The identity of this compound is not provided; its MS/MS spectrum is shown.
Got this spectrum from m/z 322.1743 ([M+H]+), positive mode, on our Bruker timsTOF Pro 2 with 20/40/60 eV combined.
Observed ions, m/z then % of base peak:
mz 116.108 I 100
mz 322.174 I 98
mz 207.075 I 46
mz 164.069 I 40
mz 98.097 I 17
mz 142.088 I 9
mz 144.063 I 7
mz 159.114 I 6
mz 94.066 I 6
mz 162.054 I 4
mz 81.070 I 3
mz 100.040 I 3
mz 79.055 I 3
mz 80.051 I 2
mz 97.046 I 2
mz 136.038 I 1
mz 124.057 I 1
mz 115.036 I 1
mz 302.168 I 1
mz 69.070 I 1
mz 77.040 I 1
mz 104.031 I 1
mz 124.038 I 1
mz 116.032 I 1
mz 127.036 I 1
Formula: C14H22F3N3O2
Smiles: CC(C)C1(O)CN(C(=O)NCC23CNCC2(C(F)(F)F)C3)C1
